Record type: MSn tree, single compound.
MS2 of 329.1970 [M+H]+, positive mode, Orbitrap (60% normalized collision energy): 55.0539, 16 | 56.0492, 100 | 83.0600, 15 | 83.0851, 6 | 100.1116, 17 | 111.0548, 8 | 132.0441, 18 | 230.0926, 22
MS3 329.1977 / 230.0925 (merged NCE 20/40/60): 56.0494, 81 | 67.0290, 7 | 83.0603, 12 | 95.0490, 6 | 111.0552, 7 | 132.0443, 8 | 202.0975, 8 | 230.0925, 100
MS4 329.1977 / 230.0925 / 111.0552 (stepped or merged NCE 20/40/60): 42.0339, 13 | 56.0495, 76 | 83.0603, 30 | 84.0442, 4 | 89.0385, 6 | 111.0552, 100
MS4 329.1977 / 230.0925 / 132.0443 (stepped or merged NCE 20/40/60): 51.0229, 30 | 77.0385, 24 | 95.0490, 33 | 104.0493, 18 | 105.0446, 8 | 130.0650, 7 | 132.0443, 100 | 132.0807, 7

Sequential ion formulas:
C18H25N4O2+, minus C6H13N gives C12H12N3O2+, minus C7H5NO gives C5H7N2O+
{"formula": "C18H24N4O2", "smiles": "Cc1c(NC(=O)N2CCC(C)CC2)c(=O)n(-c2ccccc2)n1C", "name": "N-(1,5-dimethyl-3-oxo-2-phenyl-2,3-dihydro-1H-pyrazol-4-yl)-4-methyl-1-piperidinecarboxamide"}
